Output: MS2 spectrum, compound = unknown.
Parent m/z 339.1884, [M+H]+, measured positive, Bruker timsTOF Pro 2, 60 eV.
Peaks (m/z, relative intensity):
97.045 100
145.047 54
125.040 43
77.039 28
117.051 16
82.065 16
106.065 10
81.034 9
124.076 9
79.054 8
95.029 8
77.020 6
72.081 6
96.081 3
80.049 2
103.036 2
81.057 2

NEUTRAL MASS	338.1806
PRECURSOR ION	C18H25F2N2O2+
FRAGMENTS	145.047 C7H7F2O+, 125.040 C7H6FO+, 97.045 C6H6F+
FORMULA	C18H24F2N2O2
RDBE	7
SMILES	C1CCN(C(CNC(=O)C2C3CC(F)(F)CC32)c2ccc(C)o2)C1
